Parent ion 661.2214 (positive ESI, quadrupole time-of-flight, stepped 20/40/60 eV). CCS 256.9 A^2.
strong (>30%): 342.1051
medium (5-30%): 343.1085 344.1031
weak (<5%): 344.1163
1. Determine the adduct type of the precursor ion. [2M+Na]+
2. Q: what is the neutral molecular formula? C16H18FN3OS
3. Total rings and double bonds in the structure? 9
